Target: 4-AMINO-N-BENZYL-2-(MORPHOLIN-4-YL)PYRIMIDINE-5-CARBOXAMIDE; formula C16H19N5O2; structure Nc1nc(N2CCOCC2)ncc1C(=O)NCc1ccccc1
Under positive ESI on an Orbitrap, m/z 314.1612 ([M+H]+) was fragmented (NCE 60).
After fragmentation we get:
(207.088 100), (91.054 39), (95.024 15), (113.071 7), (163.061 7), (86.060 5), (94.040 4), (135.066 4), (136.050 2)
